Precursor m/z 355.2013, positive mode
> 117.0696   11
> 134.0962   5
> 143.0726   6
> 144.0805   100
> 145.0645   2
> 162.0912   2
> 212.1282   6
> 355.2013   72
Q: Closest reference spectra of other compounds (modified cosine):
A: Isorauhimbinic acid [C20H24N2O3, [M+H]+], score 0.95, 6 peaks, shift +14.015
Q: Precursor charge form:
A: [M+H]+
Q: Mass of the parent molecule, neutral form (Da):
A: 354.1943
Q: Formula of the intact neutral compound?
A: C21H26N2O3
Q: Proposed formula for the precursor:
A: C21H27N2O3+
Q: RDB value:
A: 10
Q: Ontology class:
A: Alkaloids and derivatives > Yohimbine alkaloids
Q: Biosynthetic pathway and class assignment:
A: Alkaloids > Tryptophan alkaloids
Q: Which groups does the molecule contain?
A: ester, alcohol, methoxy, tertiary amine, benzene ring, indole, piperidine
Q: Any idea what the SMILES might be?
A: COC(=O)C1C(O)CCC2CN3CCc4c([nH]c5ccccc45)C3CC21
Q: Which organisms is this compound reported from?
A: Catharanthus roseus, Rauvolfia serpentina and others
Q: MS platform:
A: Orbitrap ID-X
Q: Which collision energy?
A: NCE 15/20/45/60 merged
